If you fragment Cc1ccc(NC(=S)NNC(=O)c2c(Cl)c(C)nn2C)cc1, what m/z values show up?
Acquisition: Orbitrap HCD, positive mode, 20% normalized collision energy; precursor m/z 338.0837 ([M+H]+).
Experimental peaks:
189.0536	100
131.0369	30
150.0370	12
231.0102	8
157.0162	3
108.0807	3
